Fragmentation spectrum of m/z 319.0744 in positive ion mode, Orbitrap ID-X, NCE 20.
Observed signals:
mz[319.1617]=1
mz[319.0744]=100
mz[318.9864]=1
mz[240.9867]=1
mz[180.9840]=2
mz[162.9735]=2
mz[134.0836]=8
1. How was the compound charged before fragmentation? [M+H]+
2. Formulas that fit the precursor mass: C15H14N2O4S (-1.0 ppm), C10H17F3N2O2S2 (-3.9 ppm), C17H15ClO4 (+3.9 ppm), C9H20Cl2N4O2S (-4.0 ppm); 39 CHNOPSFCl formulas within 5 ppm
3. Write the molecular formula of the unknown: C15H14N2O4S
4. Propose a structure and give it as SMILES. O=S(=O)(Nc1cnc2c(c1)CCC2)c1cccc2c1OCO2
